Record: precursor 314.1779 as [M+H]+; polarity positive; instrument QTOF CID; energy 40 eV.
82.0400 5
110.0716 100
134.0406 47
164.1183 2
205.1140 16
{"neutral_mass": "313.1703", "candidate_formulas": "C14H29F2NS2 (-1.0 ppm), C17H20FN5 (+1.1 ppm), C19H23NO3 (+9.0 ppm); 25 CHNOPSFCl formulas within 10 ppm", "formula": "C17H20FN5", "precursor_ion": "C17H21FN5+", "fragments": "205.1140 C12H14FN2+, 134.0406 C8H5FN+, 110.0716 C5H8N3+, 82.0400 C3H4N3+", "name": "4-fluoro-3-{[(2-methyl-1-{5H,6H,7H-pyrrolo[2,1-c][1,2,4]triazol-3-yl}propyl)amino]methyl}benzonitrile", "smiles": "CC(C)C(NCc1cc(C#N)ccc1F)c1nnc2n1CCC2"}
